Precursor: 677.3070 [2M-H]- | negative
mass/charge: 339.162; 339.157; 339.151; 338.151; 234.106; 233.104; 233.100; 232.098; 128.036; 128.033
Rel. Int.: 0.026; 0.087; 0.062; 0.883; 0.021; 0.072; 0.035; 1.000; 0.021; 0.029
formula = C19H21N3O3
precursor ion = C38H41N6O6-
fragments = 338.151 C19H20N3O3-
groups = amide; lactam; alcohol; benzene ring; pyridine
smiles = O=C(Nc1cnccc1CO)C1CC(=O)N(CCc2ccccc2)C1
name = N-[4-(hydroxymethyl)pyridin-3-yl]-5-oxo-1-(2-phenylethyl)pyrrolidine-3-carboxamide
instrument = Bruker timsTOF Pro 2
collision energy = 20/40/60 eV combined
